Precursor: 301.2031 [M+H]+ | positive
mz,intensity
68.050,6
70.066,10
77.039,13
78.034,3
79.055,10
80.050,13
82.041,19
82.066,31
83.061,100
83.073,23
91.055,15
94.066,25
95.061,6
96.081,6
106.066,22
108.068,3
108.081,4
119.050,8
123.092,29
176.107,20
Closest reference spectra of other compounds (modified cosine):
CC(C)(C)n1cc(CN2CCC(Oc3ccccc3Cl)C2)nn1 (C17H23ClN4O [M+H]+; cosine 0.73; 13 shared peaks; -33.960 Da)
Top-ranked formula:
C17H24N4O
Precursor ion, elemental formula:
C17H25N4O+
Exercise: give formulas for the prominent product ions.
123.092 C7H11N2+, 83.073 C5H9N+, 82.066 C5H8N+
Characteristic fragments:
77.039 = phenyl, 70.066 = pyrrolinium (proline/pyrrolidine immonium)
Can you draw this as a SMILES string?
CC(C)(C)n1cc(CN2CCC(Oc3ccccc3)C2)nn1
Instrument:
Bruker timsTOF Pro 2
Which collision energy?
60 eV
Collision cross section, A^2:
179.9
